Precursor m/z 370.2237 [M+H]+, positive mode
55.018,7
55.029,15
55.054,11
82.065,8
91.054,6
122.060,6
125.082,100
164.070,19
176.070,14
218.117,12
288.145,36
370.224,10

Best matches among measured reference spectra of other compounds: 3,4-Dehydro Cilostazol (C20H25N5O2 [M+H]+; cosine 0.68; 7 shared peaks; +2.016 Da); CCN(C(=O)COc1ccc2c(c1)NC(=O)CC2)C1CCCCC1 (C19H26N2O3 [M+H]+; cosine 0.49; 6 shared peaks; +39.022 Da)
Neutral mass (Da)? 369.2165
Which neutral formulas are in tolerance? C20H27N5O2 (-0.1 ppm), C12H31N7O4S (+1.6 ppm), C19H31NO6 (+3.5 ppm), C18H32N3O3P (-4.6 ppm); 16 CHNOPSFCl formulas within 5 ppm
Which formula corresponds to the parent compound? C20H27N5O2
Do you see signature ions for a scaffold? 91.054 = benzyl/tropylium
What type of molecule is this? Quinolines and derivatives / Quinolones and derivatives
Which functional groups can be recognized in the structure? lactam, benzene ring
Can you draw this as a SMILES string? O=C1CCc2cc(OCCCCc3nnnn3C3CCCCC3)ccc2N1
Q: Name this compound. cilostazol
MS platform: Orbitrap ID-X, MSn scans merged into one pseudo-MS2
Which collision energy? NCE 20/30/40/60 merged
